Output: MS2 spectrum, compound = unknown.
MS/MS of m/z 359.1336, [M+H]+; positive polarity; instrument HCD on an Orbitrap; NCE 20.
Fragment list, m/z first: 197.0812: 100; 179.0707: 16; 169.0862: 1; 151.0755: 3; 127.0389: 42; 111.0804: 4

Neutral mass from [M+H]+: 359.1336 - 1.0073 = 358.1263 Da.
Formula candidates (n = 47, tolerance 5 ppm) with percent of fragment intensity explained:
C16H22O9 -0.2 ppm, 100%
C10H15FN10O4 +0.4 ppm, 100%
C17H26O4S2 -2.6 ppm, 100%
C17H18N4O5 -3.9 ppm, 100%
Rather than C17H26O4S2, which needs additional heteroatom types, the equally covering C16H22O9 is selected (-0.2 ppm, RDBE 6).
Observed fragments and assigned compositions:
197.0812 C10H13O4+, loss of an anhydrohexose (C6H10O5)
179.0707 C10H11O3+, loss of a hexose (C6H12O6)
127.0389 C6H7O3+, loss of C10H16O6
111.0804 C7H11O+, loss of C9H12O8
Class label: Organooxygen compounds / Carbohydrates and carbohydrate conjugates
The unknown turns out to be Sweroside; its formula is C16H22O9 and its SMILES is C=CC1C(OC2OC(CO)C(O)C(O)C2O)OC=C2C(=O)OCCC21.
